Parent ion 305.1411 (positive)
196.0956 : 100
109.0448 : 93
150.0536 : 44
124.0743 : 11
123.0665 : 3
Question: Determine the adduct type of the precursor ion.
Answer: [M+H]+
Question: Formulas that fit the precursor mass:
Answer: C15H17FN4O2 (+0.9 ppm), C17H21ClN2O (-1.4 ppm), C12H18F2N4O3 (-2.9 ppm); 15 CHNOPSFCl formulas within 5 ppm
Question: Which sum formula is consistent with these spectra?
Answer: C15H17FN4O2
Question: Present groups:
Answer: carbamate; benzene ring; pyridine; aryl fluoride
Question: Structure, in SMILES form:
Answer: CCOC(=O)Nc1ccc(NCc2ccc(F)cc2)nc1N
Question: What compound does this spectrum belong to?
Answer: Flupirtine
Question: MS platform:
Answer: Orbitrap ID-X
Question: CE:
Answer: 30% (normalized)
